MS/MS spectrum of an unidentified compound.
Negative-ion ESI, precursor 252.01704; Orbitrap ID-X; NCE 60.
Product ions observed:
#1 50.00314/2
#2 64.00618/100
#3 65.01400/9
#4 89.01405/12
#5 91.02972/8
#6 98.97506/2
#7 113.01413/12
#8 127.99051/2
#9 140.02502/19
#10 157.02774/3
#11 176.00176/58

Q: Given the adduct [M-H]-, what is the neutral mass? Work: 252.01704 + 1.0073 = 253.0243 Da.
formula_candidates=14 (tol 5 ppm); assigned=C10H8ClN3O3; error=-4.4 ppm; rdbe=8
My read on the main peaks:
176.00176 C8H3ClN3-, loss of C2H4O3
140.02502 C8H2N3-, loss of C2H5ClO3
91.02972 C5H3N2-, loss of C5H4ClNO3
89.01405 C5HN2-, loss of C5H6ClNO3
65.01400 C3HN2-, loss of C7H6ClNO3
64.00618 C3N2-, loss of C7H7ClNO3
Product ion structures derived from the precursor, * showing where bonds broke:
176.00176 *c1cc(*)n(-c2ncccc2Cl)n1
The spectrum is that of 1-(3-chloropyridin-2-yl)-3-methoxy-1H-pyrazole-5-carboxylic acid, C10H8ClN3O3, SMILES COc1cc(C(=O)O)n(-c2ncccc2Cl)n1.
